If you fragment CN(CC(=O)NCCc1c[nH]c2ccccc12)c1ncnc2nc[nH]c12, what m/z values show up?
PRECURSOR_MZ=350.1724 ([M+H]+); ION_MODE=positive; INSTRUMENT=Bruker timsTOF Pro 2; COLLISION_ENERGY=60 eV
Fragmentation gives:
mz=94.0404 | ab=85;
mz=106.0398 | ab=30;
mz=108.0556 | ab=62;
mz=118.0401 | ab=63;
mz=119.0355 | ab=189;
mz=121.0509 | ab=198;
mz=133.0512 | ab=62;
mz=134.0587 | ab=102;
mz=135.0669 | ab=421;
mz=143.0732 | ab=22;
mz=144.0810 | ab=73;
mz=148.0623 | ab=29;
mz=162.0778 | ab=999
